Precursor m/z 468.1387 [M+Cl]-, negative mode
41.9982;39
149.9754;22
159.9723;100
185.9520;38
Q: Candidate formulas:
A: C13H32ClN7O3S2 (-0.8 ppm), C23H29Cl2N3O (+1.2 ppm), C16H30F2NO8P (+3.7 ppm), C21H33ClFNOS2 (+3.9 ppm); 80 CHNOPSFCl formulas within 5 ppm
Q: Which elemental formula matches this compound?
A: C23H29Cl2N3O
Q: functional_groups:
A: tertiary amine; urea; benzene ring; piperidine; aryl chloride
Q: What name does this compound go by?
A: NAcM-OPT
Q: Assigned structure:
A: CCCCN1CCC(N(Cc2ccccc2)C(=O)Nc2ccc(Cl)c(Cl)c2)CC1
Q: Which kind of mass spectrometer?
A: Orbitrap ID-X
Q: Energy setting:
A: 60% (normalized)
